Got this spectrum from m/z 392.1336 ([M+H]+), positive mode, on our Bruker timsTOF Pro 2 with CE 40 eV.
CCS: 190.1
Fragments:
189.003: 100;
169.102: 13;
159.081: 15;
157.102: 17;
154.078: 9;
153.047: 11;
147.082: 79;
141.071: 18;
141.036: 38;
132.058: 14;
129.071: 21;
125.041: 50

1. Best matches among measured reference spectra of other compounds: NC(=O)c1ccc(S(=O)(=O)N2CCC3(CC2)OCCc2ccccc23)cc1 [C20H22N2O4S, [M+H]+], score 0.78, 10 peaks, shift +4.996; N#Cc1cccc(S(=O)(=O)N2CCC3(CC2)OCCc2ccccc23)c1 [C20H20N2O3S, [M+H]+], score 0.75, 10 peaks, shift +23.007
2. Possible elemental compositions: C10H23F2N7O3S2 (-2.2 ppm), C20H22FNO4S (+2.5 ppm), C12H27ClFN5O2S2 (-4.0 ppm), C14H31Cl2N3OS2 (-5.7 ppm), C16H25NO8S (-9.6 ppm); 126 CHNOPSFCl formulas within 10 ppm
3. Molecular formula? C20H22FNO4S
4. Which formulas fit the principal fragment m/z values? 189.003 C7H6FO3S+, 125.041 C7H6FO+
5. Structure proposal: COc1ccc(S(=O)(=O)N2CCC3(CC2)OCCc2ccccc23)cc1F
